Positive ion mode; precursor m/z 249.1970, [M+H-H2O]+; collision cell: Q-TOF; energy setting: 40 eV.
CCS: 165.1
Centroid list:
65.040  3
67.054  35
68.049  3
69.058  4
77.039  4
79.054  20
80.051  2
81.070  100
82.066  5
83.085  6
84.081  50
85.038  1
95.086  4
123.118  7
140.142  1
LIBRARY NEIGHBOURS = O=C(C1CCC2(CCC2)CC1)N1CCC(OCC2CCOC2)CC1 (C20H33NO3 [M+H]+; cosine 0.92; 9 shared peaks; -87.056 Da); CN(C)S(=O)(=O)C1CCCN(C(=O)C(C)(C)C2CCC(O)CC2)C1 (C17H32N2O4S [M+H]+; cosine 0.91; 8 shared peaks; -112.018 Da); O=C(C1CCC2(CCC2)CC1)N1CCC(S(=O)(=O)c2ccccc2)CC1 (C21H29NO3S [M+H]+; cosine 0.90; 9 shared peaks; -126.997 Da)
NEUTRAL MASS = 266.1994
FORMULA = C15H26N2O2
FRAGMENTS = 123.118 C9H15+, 84.081 C5H10N+, 83.085 C6H11+, 82.066 C5H8N+, 81.070 C6H9+, 79.054 C6H7+, 77.039 C6H5+, 67.054 C5H7+
SMILES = O=C(NCC(O)C1CC1)NC1CC1C1CCCCC1
